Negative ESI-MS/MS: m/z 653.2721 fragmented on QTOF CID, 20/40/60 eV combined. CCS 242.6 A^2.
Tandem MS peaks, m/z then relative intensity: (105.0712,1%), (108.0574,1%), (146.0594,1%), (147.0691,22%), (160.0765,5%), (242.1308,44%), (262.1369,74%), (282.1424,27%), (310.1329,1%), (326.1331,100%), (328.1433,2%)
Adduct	[2M-H]-
Formula	C15H19F2N3O3
Precursor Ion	C30H37F4N6O6-
Fragments	282.1424 C14H18F2N3O-
Groups	carboxylic acid; amide; pyrazole
Smiles	n1ccc(C(NC(=O)CC23CCCCC2C3(F)F)C(=O)O)n1C
Name	2-(2-{7,7-difluorobicyclo[4.1.0]heptan-1-yl}acetamido)-2-(1-methyl-1H-pyrazol-5-yl)acetic acid
